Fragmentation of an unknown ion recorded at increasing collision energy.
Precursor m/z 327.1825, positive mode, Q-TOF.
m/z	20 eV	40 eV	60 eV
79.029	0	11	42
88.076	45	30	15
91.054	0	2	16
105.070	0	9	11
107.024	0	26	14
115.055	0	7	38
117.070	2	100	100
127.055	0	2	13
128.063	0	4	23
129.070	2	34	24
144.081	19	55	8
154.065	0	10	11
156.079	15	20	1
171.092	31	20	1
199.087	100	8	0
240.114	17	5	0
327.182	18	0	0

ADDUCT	[M+H]+
FRAGMENTS	240.114 C14H14N3O+; 171.092 C11H11N2+; 154.065 C11H8N+; 144.081 C10H10N+; 129.070 C10H9+; 128.063 C10H8+; 127.055 C10H7+; 117.070 C9H9+
FORMULA	C18H22N4O2
SMILES	Cc1ccc(C(CNc2oc(C)nc2C#N)N2CCOCC2)cc1
